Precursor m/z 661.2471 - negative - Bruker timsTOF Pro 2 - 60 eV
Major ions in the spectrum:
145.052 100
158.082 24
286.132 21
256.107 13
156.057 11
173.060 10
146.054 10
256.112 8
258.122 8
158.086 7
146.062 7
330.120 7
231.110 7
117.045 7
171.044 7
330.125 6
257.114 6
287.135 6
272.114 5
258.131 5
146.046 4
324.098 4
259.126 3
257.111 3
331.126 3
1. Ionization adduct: [2M-H]-
2. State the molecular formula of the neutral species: C15H17N5O4
3. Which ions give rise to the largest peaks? 286.132 C14H16N5O2-; 158.082 C7H12NO3-; 145.052 C7H5N4-
4. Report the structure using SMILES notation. n1ncn(-c2ccc(C(=O)N(CC(=O)O)C3CCOCC3)cc2)n1
